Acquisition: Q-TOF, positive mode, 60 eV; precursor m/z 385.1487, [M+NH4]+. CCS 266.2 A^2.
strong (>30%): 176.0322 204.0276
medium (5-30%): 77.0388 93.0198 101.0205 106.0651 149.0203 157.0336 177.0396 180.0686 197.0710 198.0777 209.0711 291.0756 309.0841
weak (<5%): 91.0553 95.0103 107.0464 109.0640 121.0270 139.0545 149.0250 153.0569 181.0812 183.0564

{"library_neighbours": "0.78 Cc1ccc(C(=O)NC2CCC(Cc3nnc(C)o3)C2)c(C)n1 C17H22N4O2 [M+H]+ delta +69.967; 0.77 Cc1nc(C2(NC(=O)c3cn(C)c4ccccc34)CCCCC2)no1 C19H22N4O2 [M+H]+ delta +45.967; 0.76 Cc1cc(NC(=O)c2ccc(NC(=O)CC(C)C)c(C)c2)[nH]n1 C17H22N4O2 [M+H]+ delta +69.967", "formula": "C17H16F3N3O3", "precursor_ion": "C17H20F3N4O3+", "diagnostic_ions": "77.0388 = phenyl", "smiles": "CNC(=O)c1ccc(C)c(NC(=O)c2ccnc(OCC(F)(F)F)c2)c1", "name": "N-[2-methyl-5-(methylcarbamoyl)phenyl]-2-(2,2,2-trifluoroethoxy)pyridine-4-carboxamide"}
